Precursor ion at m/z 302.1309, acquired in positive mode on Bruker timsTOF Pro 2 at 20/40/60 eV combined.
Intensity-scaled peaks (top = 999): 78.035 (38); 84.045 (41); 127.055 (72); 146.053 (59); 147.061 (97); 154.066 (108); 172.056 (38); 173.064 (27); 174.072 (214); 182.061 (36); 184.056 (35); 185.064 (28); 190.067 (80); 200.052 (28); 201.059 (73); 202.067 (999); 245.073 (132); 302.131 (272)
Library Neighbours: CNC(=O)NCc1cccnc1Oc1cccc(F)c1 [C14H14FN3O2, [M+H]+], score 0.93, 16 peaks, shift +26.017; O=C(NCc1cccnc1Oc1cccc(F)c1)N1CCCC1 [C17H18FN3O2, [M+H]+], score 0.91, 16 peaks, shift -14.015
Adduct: [M+H]+
Formula: C16H16FN3O2
Fragments: 245.073 C13H10FN2O2+, 202.067 C12H9FNO+, 201.059 C12H8FNO+, 190.067 C11H9FNO+, 174.072 C11H9FN+
Groups: urea, benzene ring, pyridine, aryl fluoride
Smiles: O=C(NCc1cccnc1Oc1cccc(F)c1)N1CCC1
